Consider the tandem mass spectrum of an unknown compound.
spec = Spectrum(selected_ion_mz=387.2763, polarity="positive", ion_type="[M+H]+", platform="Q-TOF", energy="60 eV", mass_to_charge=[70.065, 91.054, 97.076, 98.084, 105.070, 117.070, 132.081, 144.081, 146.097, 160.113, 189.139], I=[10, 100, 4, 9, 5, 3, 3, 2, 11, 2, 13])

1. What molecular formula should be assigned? C22H34N4O2
2. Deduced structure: CCNC(=O)CC1CCCCN1C(=O)CN1CCN(Cc2ccccc2)CC1
3. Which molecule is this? 2-{1-[2-(4-benzylpiperazin-1-yl)acetyl]piperidin-2-yl}-N-ethylacetamide
